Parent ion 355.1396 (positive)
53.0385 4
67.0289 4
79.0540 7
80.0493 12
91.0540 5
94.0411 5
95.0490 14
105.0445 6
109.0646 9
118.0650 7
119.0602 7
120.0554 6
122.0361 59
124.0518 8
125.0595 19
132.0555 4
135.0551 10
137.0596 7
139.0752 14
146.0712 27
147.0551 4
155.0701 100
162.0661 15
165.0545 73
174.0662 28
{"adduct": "[M+H]+", "candidate_formulas": "C14H23FO9 (-0.8 ppm), C18H18N4O4 (-1.4 ppm), C13H27ClN4OS2 (+2.4 ppm), C17H22O8 (+2.4 ppm); 40 CHNOPSFCl formulas within 5 ppm", "formula": "C18H18N4O4", "precursor_ion": "C18H19N4O4+", "name": "7-(3,5-dimethoxybenzoyl)-5,6,7,8-tetrahydropyrazolo[1,5-a]pyrido[4,3-d]pyrimidin-9(1H)-one", "smiles": "COc1cc(OC)cc(C(=O)N2CCc3nc4cc[nH]n4c(=O)c3C2)c1", "instrument": "Orbitrap ID-X", "collision_energy": "NCE 60%"}
